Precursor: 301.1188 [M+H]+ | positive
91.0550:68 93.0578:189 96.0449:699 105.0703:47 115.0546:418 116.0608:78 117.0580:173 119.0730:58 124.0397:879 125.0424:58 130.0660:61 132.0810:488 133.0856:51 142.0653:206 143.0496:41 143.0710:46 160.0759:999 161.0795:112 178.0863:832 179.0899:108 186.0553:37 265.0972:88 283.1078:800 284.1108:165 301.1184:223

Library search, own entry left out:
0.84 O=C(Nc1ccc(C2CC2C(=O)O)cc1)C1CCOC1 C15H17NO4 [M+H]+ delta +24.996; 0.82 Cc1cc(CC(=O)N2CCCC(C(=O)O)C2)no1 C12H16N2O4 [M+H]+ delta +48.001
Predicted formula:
C16H16N2O4
Notes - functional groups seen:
carboxylic acid; amide; benzene ring
Any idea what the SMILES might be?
Cc1cc(CC(=O)Nc2ccc(C3CC3C(=O)O)cc2)no1
Instrument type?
Bruker timsTOF Pro 2
Collision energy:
20/40/60 eV combined
Collision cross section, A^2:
179.2
